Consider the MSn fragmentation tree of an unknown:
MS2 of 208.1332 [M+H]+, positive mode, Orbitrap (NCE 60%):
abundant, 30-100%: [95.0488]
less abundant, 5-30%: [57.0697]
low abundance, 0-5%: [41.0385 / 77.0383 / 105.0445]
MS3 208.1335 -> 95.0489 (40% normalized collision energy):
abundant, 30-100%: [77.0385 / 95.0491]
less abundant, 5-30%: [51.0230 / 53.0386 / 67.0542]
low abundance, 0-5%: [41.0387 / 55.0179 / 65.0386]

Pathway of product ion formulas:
C12H18NO2+ -(C6H11NO)-> C6H7O+
Which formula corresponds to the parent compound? C12H17NO2. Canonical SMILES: CCC(C)c1ccccc1OC(=O)NC. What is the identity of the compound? Fenobucarb.
